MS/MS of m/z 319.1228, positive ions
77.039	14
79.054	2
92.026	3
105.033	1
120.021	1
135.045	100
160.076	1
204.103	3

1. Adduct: [M+H]+
2. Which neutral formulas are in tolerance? C15H18N4O2S (+1.5 ppm), C10H22O11 (-2.2 ppm), C17H16F2N2O2 (-7.7 ppm); 60 CHNOPSFCl formulas within 10 ppm
3. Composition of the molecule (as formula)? C15H18N4O2S
4. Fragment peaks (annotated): 135.045 C8H7O2+, 77.039 C6H5+
5. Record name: 1-(2-methoxybenzoyl)-4-(3-methyl-1,2,4-thiadiazol-5-yl)piperazine
6. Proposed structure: COc1ccccc1C(=O)N1CCN(c2nc(C)ns2)CC1
7. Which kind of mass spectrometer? Bruker timsTOF Pro 2
8. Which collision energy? 40 eV
9. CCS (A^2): 174.9
